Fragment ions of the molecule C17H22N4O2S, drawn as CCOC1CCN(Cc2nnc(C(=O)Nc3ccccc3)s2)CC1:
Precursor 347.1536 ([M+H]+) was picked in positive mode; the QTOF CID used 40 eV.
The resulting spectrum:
30-100%: 98.0971, 142.1236
5-30%: 70.0654, 96.0813, 99.0812, 114.0921
0-5%: 71.0496
Collision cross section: 192.8
